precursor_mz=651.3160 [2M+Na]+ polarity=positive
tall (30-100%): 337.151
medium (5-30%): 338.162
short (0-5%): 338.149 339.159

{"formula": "C18H22N2O3", "instrument": "Bruker timsTOF Pro 2", "collision_energy": "20 eV", "ccs": "253.9"}
